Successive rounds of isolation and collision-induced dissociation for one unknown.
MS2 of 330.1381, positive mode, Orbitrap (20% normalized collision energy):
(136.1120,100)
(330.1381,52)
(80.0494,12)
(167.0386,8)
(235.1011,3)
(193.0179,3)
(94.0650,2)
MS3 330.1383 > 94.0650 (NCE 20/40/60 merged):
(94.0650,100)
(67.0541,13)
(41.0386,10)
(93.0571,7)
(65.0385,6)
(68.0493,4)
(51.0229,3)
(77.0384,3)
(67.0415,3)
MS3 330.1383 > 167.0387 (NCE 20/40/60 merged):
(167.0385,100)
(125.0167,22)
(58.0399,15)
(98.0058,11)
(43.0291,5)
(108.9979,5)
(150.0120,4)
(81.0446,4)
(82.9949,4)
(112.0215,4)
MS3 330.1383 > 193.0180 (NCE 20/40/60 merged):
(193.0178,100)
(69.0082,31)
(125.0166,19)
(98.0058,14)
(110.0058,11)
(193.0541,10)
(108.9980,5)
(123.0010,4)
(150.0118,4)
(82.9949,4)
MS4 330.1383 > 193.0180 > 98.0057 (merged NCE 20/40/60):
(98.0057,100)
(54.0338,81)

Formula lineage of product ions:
C16H20N5OS+ -(C10H12N4OS)-> C6H8N+
C16H20N5OS+ -(C10H13NO)-> C6H7N4S+
C16H20N5OS+ -(C9H15N)-> C7H5N4OS+
adduct	[M+H]+
formula	C16H19N5OS
smiles	C(C)(C)CC(C(=O)Nc1n[nH]c(-c2cccs2)n1)n1cccc1
